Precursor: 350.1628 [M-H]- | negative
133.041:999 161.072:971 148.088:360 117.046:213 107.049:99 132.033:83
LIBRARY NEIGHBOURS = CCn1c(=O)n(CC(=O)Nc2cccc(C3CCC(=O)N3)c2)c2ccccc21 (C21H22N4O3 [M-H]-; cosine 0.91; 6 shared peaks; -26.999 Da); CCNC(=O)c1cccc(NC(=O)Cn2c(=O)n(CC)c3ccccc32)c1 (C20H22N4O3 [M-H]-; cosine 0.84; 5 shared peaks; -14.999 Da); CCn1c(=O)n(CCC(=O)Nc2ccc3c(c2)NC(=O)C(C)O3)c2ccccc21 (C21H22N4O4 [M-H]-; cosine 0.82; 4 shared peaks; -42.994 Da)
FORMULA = C19H21N5O2
SMILES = CCn1c(=O)n(CC(=O)Nc2cnc(CC3CC3)nc2)c2ccccc21
INSTRUMENT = Orbitrap ID-X
COLLISION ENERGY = NCE 60
